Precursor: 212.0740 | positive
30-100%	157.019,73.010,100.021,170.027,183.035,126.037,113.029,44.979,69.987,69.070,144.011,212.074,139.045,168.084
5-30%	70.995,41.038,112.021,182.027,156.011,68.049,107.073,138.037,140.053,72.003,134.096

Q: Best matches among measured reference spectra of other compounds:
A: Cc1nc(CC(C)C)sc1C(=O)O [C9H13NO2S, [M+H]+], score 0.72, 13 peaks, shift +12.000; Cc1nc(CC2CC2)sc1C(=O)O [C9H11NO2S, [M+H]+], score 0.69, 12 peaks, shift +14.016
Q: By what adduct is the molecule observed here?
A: [M+H]+
Q: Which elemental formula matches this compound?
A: C10H13NO2S
Q: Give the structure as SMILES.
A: Cc1nc(C2CCCC2)sc1C(=O)O
Q: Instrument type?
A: Orbitrap ID-X
Q: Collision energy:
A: NCE 60%
